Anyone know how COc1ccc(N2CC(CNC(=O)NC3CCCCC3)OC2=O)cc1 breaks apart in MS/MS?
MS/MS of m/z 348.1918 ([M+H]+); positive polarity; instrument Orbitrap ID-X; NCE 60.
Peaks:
Mass: 56.0492 136.0754 108.0567 162.0912 150.0911 122.0597 123.0675 83.0852 70.0648 55.0540 147.0676 109.0645
Rel. Int.: 100 68 26 22 21 20 9 9 9 8 7 7
ion: [C3H6N+] [C8H10NO+] - [C10H12NO+] [C9H12NO+] [C7H8NO+] [C7H9NO+] [C6H11+] [C4H8N+] [C4H7+] [C9H9NO+] [C7H9O+]
